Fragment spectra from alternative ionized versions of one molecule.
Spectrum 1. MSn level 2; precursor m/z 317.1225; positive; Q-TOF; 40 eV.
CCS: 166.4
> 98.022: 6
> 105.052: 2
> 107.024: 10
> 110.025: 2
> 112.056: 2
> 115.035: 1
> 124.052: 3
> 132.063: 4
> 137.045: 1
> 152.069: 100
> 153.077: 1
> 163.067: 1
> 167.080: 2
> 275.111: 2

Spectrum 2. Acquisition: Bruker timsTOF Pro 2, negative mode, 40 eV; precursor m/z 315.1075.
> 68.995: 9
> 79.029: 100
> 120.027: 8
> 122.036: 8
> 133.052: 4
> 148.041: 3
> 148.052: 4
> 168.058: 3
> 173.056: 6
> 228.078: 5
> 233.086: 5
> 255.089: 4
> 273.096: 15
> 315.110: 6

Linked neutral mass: 316.1152 from 317.1225 as [M+H]+, 316.1148 from 315.1075 as [M-H]-
{"formula": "C13H15F3N4O2", "fragments": "from the [M-H]- precursor, 273.096 C11H12F3N4O-, 122.036 C5H4N3O-, 120.027 C4H4F2NO-, 79.029 C4H3N2-, 68.995 CF3-", "smiles": "CC(=O)N1CC(NC(=O)c2cncnc2)CCC1C(F)(F)F"}
